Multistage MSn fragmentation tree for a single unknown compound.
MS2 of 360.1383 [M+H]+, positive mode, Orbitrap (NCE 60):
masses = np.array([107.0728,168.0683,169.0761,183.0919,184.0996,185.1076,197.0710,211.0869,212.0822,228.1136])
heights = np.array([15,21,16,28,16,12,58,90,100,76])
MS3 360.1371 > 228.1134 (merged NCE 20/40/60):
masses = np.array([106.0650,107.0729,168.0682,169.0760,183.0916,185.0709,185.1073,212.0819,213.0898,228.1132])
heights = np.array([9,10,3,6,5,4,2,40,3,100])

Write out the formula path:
C18H22N3O3S+ -(C5H8O2S)-> C13H14N3O+
Formula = C18H21N3O3S
Smiles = CN(c1ccccc1)c1ccc(C(=O)NC2CCS(=O)(=O)CC2)cn1
